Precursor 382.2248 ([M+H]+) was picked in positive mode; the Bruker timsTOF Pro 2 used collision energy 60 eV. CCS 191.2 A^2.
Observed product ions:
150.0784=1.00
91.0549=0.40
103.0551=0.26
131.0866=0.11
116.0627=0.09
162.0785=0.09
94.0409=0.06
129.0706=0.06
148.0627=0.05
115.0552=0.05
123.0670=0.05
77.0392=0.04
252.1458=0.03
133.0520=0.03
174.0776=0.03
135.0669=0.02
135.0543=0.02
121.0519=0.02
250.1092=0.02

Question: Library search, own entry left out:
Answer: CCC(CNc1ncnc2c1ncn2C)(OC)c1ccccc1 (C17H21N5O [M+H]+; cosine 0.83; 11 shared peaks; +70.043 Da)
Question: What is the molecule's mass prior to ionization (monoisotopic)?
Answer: 381.2165
Question: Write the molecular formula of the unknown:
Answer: C21H27N5O2
Question: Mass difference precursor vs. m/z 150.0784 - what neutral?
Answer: C15H20O2
Question: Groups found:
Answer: alcohol, benzene ring, imidazole, pyrimidine
Question: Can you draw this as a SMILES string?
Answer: n1cnc2c(ncn2CC(C)(CO)CO)c1N(C)CC1(c2ccccc2)CC1
